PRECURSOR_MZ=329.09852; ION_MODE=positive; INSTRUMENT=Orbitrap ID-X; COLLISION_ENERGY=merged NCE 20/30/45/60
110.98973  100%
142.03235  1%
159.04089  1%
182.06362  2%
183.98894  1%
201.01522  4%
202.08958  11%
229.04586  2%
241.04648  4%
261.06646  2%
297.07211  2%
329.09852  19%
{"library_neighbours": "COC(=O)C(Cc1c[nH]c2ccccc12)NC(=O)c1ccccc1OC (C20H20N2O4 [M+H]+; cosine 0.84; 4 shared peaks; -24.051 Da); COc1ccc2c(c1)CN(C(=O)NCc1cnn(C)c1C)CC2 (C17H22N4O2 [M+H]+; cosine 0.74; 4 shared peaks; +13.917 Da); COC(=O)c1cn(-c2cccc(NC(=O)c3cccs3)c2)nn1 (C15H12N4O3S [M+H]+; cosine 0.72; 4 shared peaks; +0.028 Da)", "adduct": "[M+H]+", "formula": "C14H20N2O3S2", "precursor_ion": "C14H21N2O3S2+", "smiles": "O=C(NCC1CCN(S(=O)(=O)C2CC2)CC1)c1ccsc1"}
